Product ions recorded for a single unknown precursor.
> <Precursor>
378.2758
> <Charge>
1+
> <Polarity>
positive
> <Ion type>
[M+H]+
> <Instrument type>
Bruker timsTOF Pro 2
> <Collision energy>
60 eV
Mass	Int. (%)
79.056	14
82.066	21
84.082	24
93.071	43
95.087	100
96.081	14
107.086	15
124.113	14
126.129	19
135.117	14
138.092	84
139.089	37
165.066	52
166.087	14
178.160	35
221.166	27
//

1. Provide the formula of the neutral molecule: C21H35N3O3
2. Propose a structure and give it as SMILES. CCC(CC)c1cc(C(=O)NC2CCN(CC3(O)CCCCC3)CC2)on1
